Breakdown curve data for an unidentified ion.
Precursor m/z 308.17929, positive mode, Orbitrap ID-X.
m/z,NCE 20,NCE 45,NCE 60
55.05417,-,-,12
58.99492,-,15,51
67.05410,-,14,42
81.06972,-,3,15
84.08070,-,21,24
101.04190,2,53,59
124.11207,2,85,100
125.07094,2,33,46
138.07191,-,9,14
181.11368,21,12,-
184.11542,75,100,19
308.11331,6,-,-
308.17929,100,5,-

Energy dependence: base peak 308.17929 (C16H26N3OS+) at low CE -> 124.11207 (C8H14N+) at high CE.
{"adduct": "[M+H]+", "formula": "C16H25N3OS", "name": "5-ethyl-2-{[1-(thian-4-yl)piperidin-4-yl]oxy}pyrimidine", "smiles": "CCc1cnc(OC2CCN(C3CCSCC3)CC2)nc1"}
